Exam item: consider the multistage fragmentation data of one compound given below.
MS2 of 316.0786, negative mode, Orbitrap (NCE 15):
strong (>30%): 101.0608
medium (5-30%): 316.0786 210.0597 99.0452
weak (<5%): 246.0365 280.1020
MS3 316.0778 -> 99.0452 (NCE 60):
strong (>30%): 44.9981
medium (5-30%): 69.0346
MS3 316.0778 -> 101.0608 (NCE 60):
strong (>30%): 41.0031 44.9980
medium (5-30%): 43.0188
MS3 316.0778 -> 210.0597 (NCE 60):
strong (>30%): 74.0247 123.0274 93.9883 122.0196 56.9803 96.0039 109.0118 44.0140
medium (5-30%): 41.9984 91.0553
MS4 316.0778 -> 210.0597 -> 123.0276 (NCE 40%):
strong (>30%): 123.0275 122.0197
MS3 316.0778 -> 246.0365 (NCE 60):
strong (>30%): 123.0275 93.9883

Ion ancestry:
C14H19ClNO3S- -(C9H12ClNOS)-> C5H7O2-
C14H19ClNO3S- -(C9H10ClNOS)-> C5H9O2-
C14H19ClNO3S- -(C4H7ClO)-> C10H12NO2S- -(C3H5NO2)-> C7H7S-
C14H19ClNO3S- -(C4H6O)-> C10H13ClNO2S-
{"adduct": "[M-H]-", "formula": "C14H20ClNO3S", "smiles": "O=C(NCCCCc1ccc(Cl)s1)C(O)C1(O)CCC1"}
